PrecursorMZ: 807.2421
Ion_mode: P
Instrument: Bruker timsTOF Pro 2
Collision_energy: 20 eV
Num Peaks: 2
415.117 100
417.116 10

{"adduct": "[2M+Na]+", "formula": "C16H20N6O4S"}
